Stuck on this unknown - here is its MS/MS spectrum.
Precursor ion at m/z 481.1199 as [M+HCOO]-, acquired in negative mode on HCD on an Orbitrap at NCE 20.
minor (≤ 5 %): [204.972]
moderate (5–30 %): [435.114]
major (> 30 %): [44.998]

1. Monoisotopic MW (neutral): 436.1224
2. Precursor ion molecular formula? C22H26ClN2O6S-
3. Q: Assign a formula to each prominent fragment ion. 435.114 C21H24ClN2O4S-
4. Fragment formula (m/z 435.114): C21H24ClN2O4S-
5. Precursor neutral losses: CH2O2 (formic acid from the adduct) to 435.114
6. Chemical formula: C21H25ClN2O4S
7. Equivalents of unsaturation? 10
8. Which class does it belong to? Benzenoids > Benzene and substituted derivatives
9. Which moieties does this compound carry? amide; methoxy; sulfonamide; benzene ring; piperidine; aryl chloride
10. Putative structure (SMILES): COc1ccc(Cl)cc1S(=O)(=O)N1CCC(C(=O)NCCc2ccccc2)CC1
